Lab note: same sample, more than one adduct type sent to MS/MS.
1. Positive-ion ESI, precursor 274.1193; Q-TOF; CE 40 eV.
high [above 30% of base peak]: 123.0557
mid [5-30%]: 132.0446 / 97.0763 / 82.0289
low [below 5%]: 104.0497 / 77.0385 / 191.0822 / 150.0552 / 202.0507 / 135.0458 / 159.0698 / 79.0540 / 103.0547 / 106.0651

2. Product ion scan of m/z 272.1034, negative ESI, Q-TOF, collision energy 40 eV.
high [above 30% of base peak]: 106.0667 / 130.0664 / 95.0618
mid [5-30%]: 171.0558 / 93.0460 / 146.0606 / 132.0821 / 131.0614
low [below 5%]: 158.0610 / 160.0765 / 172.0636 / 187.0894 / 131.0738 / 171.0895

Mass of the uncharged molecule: 273.1120 from 274.1193 as [M+H]+; 273.1107 from 272.1034 as [M-H]-.
Formula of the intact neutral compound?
C14H15N3O3
Identify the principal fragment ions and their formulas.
from the [M-H]- precursor, 146.0606 C9H8NO-, 106.0667 C7H8N-, 95.0618 C5H7N2-, 93.0460 C5H5N2-
Translate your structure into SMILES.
Cc1ccc(NC(=O)c2cn(C)nc2C)cc1C(=O)O
